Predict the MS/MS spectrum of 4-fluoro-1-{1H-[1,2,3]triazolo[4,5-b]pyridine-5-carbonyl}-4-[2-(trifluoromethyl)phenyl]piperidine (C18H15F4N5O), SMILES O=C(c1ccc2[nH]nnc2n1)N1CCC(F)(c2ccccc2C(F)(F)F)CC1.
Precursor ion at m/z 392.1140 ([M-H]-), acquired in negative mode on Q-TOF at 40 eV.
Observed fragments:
strong (>30%): 65.999 146.036 277.096 303.076 344.102 364.110 372.108 392.115
CCS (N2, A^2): 188.4
